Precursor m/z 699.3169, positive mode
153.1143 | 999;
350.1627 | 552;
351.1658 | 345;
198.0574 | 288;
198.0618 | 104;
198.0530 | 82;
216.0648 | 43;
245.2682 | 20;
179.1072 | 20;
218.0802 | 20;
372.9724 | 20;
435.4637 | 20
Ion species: [2M+H]+. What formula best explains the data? C19H19N5O2. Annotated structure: CCc1nnc2n1CCN(C(=O)c1ccc(-c3ccccc3)[nH]c1=O)C2. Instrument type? Bruker timsTOF Pro 2. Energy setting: 60 eV. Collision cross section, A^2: 241.0.
